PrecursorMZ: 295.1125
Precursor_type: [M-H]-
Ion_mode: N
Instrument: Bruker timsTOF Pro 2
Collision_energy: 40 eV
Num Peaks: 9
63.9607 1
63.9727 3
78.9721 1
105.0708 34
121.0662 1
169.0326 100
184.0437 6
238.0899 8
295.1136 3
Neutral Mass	296.1195
Candidate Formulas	C14H20N2O3S (+1.1 ppm), C12H25O4PS (-4.5 ppm), C10H20N2O8 (-7.4 ppm), C16H18F2O3 (-8.9 ppm); 34 CHNOPSFCl formulas within 10 ppm
Formula	C14H20N2O3S
Groups	lactam; sulfonamide; benzene ring
Name	N-(4,4-dimethyl-2-oxopyrrolidin-3-yl)-2,5-dimethylbenzene-1-sulfonamide
Smiles	Cc1ccc(C)c(S(=O)(=O)NC2C(=O)NCC2(C)C)c1
